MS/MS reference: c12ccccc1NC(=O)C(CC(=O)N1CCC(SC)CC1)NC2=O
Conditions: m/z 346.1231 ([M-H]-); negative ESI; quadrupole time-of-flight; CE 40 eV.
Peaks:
mass:117.045, y:17.7, ann:C7H5N2-
mass:144.046, y:18.7, ann:C9H6NO-
mass:145.041, y:26.4, ann:C8H5N2O-
mass:161.036, y:14.1, ann:C8H5N2O2-
mass:169.041, y:16.2, ann:C10H5N2O-
mass:171.057, y:69.2, ann:C10H7N2O-
mass:173.035, y:23.9, ann:C9H5N2O2-
mass:197.035, y:12.1, ann:C11H5N2O2-
mass:198.043, y:30.4, ann:C11H6N2O2-
mass:252.115, y:12.6, ann:C15H14N3O-
mass:301.101, y:16.0, ann:C16H17N2O2S-
mass:328.113, y:100.0, ann:C17H18N3O2S-
